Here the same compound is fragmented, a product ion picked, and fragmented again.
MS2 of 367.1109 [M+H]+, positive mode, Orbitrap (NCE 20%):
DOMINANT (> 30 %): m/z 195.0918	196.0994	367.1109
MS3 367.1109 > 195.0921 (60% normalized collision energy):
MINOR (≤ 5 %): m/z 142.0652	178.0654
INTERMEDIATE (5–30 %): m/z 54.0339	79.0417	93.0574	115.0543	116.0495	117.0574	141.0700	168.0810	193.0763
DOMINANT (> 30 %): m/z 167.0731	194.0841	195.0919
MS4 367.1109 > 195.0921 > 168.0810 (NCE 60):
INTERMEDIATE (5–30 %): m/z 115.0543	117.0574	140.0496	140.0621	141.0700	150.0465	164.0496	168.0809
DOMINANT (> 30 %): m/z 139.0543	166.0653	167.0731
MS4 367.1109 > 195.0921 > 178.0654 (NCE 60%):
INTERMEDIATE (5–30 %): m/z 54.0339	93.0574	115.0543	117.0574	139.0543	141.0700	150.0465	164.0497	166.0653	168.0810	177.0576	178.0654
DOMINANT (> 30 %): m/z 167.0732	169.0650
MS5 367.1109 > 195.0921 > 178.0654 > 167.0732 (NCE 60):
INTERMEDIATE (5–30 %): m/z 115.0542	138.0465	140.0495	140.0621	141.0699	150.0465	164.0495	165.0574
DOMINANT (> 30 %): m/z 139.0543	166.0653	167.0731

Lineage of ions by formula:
C20H19N2O3S+ -(C7H8O3S)-> C13H11N2+ -(CHN)-> C12H10N+
C20H19N2O3S+ -(C7H8O3S)-> C13H11N2+ -(H3N)-> C13H8N+
formula: C20H18N2O3S
smiles: COc1ccc(S(=O)(=O)Nc2ccccc2C=Cc2ccncc2)cc1
